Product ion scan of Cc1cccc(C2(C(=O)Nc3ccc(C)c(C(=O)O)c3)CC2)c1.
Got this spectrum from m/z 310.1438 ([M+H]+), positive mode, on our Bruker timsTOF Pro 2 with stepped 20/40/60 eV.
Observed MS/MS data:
>30%: 91.0543 116.0623 131.0859 292.1335 310.1441. 5-30%: 105.0701 115.0545 282.1489.
CCS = 180.4
